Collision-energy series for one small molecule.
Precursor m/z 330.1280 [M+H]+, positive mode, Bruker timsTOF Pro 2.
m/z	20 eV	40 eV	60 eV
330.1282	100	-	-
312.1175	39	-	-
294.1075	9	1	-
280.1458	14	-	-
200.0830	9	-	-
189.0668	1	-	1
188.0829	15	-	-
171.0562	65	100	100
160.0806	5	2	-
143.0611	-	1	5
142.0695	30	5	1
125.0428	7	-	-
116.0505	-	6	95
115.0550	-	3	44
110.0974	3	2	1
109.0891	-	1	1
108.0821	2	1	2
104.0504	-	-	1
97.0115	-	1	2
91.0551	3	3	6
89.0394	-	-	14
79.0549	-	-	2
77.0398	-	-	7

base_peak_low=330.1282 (C17H20N3O2S+); base_peak_high=171.0562 (C10H7N2O+)
Question: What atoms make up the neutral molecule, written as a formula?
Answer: C17H19N3O2S
Question: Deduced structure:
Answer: O=C(c1cc(-c2ccccc2)[nH]n1)N1CCC2CCC(C1)S2=O
